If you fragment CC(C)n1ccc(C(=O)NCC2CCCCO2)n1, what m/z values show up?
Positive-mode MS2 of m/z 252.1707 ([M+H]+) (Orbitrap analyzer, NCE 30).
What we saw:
mz,intensity
155.0815,999
137.0711,278
154.0976,212
81.0699,173
252.1709,162
99.0805,106
95.0241,79
234.1604,28
